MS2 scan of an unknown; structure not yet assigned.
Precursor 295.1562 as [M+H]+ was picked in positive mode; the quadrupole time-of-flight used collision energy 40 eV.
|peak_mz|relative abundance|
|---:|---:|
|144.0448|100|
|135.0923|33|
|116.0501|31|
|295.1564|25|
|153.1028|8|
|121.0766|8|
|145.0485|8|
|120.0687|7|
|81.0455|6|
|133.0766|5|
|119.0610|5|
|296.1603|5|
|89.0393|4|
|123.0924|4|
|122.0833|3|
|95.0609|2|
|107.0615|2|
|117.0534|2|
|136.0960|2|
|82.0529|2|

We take [M+H]+, so the intact neutral weighs 295.1562 - 1.0073 = 294.1489 Da.
My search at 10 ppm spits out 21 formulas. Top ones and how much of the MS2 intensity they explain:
C14H19FN4O2 -1.0 ppm, 93%
C15H23N2O2P -2.7 ppm, 91%
C17H18N4O +2.9 ppm, 91%
C14H22N4OS -8.5 ppm, 91%
Parsimony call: C17H18N4O (+2.9 ppm, RDBE 11) beats C14H19FN4O2, which covers the fragments equally but needs more heteroatom kinds.
Annotated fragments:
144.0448 C9H6NO+, loss of C8H13N3
135.0923 C8H11N2+, loss of C9H8N2O
133.0766 C8H9N2+, loss of C9H10N2O
121.0766 C7H9N2+, loss of C10H10N2O
120.0687 C7H8N2+, loss of C10H11N2O
119.0610 C7H7N2+, loss of C10H12N2O
116.0501 C8H6N+, loss of C9H13N3O
89.0393 C7H5+, loss of C10H14N4O
81.0455 C4H5N2+, loss of C13H14N2O
Candidate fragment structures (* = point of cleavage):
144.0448 *C(=O)c1ccc(C#N)cc1C
135.0923 *CC1CCc2nccn2C1
133.0766 *CC1CCc2nccn2C1
121.0766 *C1CCc2nccn2C1
Identified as Cc1cc(C#N)ccc1C(=O)NCC1CCc2nccn2C1 (molecular formula C17H18N4O).
